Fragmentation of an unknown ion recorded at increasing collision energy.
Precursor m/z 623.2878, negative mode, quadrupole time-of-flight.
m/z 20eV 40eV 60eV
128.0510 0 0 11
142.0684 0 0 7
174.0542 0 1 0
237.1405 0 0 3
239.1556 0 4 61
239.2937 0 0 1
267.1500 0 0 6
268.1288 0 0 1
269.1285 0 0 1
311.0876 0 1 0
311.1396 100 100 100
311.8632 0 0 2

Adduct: [2M-H]-
Formula: C18H20N2O3
Smiles: c12ccccc1c(C(=O)N1CCCC(CCC(=O)O)C1)ncc2
